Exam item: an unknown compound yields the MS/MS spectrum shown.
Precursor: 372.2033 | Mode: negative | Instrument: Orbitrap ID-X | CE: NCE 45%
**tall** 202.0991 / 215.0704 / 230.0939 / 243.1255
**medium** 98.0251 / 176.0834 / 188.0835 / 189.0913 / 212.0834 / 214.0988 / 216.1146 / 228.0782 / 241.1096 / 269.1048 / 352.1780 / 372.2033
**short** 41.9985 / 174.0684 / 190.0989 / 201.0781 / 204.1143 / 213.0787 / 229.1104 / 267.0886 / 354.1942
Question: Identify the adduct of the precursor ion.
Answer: [M-H]-
Question: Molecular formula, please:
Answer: C19H27N5O3
Question: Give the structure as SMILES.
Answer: Cc1nn(C)c2[nH]c(=O)c(CCC(=O)NCC(=O)N3CCCCC3)c(C)c12
